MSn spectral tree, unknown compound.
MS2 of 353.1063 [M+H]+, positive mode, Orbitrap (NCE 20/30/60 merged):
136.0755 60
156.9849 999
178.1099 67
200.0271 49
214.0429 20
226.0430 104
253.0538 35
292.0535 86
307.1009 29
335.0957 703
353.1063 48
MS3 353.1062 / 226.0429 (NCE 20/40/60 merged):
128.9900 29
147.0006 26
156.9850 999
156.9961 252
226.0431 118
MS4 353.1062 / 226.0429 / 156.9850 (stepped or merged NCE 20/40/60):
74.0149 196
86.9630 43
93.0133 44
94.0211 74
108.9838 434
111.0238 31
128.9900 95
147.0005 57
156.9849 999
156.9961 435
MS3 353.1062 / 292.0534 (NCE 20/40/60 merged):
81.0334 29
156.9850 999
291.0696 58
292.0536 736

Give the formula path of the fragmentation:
C17H19ClFN2O3+, minus C6H9NO2 gives C11H10ClFNO+, minus C4H7N gives C7H3ClFO+
C17H19ClFN2O3+, minus C2H7NO gives C15H12ClFNO2+
FORMULA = C17H18ClFN2O3
SMILES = N1(C(=O)c2c(F)cccc2Cl)CCN(CC(O)c2ccco2)CC1
